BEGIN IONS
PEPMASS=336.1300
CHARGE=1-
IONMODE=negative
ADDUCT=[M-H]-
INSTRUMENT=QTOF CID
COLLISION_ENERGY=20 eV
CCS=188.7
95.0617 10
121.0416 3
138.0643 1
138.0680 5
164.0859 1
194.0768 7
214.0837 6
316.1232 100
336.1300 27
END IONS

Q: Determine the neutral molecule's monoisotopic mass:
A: 337.1373
Q: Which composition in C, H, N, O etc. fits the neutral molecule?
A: C15H20FN5OS
Q: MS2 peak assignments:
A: 316.1232 C15H18N5OS-; 214.0837 C9H13FN3S-; 138.0680 C6H8N3O-; 95.0617 C5H7N2-
Q: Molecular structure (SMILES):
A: Cc1cc(CC(=O)NCC2CC(F)CN2Cc2nccs2)n[nH]1
